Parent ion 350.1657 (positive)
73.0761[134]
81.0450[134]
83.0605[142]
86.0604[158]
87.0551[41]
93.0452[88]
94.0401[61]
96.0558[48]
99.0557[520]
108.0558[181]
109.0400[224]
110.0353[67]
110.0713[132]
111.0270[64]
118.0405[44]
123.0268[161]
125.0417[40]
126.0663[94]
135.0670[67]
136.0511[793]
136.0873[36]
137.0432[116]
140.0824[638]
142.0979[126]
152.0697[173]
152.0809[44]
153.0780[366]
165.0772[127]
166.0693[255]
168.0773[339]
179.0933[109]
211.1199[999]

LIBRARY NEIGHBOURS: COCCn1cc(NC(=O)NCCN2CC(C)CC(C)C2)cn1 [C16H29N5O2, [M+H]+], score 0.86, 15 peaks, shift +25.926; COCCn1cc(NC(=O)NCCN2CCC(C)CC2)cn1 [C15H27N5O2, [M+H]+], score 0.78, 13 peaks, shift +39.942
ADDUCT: [M+H]+
NEUTRAL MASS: 349.1572
CANDIDATE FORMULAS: C8H25ClFN9OS (+2.5 ppm), C16H23N5O2S (+3.4 ppm), C9H26ClFN7O2P (+7.5 ppm), C13H19N9O3 (-7.6 ppm); 50 CHNOPSFCl formulas within 10 ppm
FORMULA: C16H23N5O2S
PRECURSOR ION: C16H24N5O2S+
FRAGMENTS: 211.1199 C9H15N4O2+, 168.0773 C7H10N3O2+, 166.0693 C9H12NS+, 153.0780 C6H9N4O+, 140.0824 C6H10N3O+, 136.0511 C6H6N3O+, 109.0400 C5H5N2O+, 99.0557 C4H7N2O+
RDBE: 8
GROUPS: methoxy; tertiary amine; urea; thiophene; pyrazole
SMILES: COCCn1cc(NC(=O)NCCN2CCc3sccc3C2)cn1
INSTRUMENT: Bruker timsTOF Pro 2
COLLISION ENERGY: 60 eV
CCS: 190.4
